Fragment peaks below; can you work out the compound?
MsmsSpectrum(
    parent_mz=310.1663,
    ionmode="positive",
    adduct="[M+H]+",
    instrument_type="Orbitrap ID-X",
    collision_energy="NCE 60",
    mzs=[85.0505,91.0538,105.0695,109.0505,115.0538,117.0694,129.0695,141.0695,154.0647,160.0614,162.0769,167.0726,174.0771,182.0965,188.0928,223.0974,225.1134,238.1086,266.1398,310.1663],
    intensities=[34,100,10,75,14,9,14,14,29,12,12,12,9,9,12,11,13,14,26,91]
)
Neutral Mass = 309.1590
Precursor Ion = C17H20N5O+
Fragments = 266.1398 C15H16N5+, 238.1086 C13H12N5+, 225.1134 C13H13N4+, 188.0928 C9H10N5+, 91.0538 C7H7+
Diagnostic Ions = 91.0538 = benzyl/tropylium
Formula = C17H19N5O
Rdbe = 11
Groups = aniline nitrogen; benzene ring; morpholine; pyrimidine
Smiles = O1CCN(c2c(Cc3ccccc3)c(C)nc3ncnn23)CC1
Name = 6-benzyl-5-methyl-7-(4-morpholinyl)[1,2,4]triazolo[1,5-a]pyrimidine
